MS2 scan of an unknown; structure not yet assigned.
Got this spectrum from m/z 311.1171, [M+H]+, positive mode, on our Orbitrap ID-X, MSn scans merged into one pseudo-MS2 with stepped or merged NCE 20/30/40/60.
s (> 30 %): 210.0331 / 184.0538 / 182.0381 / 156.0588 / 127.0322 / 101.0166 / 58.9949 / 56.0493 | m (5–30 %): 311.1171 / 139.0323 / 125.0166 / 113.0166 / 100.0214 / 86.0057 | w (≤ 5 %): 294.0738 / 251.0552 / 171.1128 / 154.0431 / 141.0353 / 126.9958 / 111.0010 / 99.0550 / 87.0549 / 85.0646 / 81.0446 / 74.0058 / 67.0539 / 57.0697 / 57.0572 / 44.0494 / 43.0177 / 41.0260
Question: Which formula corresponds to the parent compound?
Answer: C13H18N4O3S
Question: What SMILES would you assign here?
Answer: O=C(NC1CCOCC1)N1CCN(c2nccs2)C(=O)C1
